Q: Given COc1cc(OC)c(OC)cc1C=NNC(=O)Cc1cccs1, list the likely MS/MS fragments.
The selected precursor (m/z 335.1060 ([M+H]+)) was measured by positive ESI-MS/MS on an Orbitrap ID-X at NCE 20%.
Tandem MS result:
(97.0105;2) = C5H5S+ / (140.0163;4) = C6H6NOS+ / (167.0273;3) = C7H7N2OS+ / (167.0703;3) = C9H11O3+
(179.0578;3) = C9H9NO3+ / (194.0812;12) = C10H12NO3+ / (196.0968;5) = C10H14NO3+ / (211.1078;16) = C10H15N2O3+
(237.0871;4) = C11H13N2O4+ / (335.1061;100) = C16H19N2O4S+
